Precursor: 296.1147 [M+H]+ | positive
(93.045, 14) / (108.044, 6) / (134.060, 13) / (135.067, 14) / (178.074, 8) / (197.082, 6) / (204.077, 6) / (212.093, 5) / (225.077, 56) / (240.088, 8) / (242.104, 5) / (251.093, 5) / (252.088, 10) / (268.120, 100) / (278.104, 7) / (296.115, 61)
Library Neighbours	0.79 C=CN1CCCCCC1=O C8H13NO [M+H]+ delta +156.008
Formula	C15H13N5O2
Groups	lactam; aniline nitrogen; benzene ring; pyrimidine
Smiles	CC1Oc2ccc(Nc3ncnc4[nH]ccc34)cc2NC1=O
Name	2-methyl-6-({7H-pyrrolo[2,3-d]pyrimidin-4-yl}amino)-3,4-dihydro-2H-1,4-benzoxazin-3-one
Instrument	Orbitrap ID-X
Collision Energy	45% (normalized)
